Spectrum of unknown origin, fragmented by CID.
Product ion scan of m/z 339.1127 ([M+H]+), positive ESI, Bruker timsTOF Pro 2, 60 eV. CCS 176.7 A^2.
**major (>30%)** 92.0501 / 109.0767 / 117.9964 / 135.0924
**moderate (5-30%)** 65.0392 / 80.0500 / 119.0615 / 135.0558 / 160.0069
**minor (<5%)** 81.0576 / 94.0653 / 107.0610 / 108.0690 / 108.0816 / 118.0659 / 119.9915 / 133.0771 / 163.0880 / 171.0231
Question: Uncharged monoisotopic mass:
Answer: 338.1049
Question: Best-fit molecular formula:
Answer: C14H18N4O4S
Question: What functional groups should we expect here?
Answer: amide, sulfonamide, pyridine
Question: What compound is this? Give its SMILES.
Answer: O=S(=O)(NC(C)C(=O)Nc1cccc(C)n1)c1c(C)noc1C
